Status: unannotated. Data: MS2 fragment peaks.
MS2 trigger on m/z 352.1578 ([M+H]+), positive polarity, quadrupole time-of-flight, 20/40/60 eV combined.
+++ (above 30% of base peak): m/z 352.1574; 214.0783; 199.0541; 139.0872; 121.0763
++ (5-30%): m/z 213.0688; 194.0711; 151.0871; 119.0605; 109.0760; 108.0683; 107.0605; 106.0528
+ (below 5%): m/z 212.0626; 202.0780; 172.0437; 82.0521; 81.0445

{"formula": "C19H18FN5O", "name": "6-fluoro-4-({[(2R,3S)-2-(1H-imidazol-2-yl)oxolan-3-yl]methyl}amino)-8-methylquinoline-3-carbonitrile", "smiles": "Cc1cc(F)cc2c(NCC3CCOC3c3ncc[nH]3)c(C#N)cnc12"}
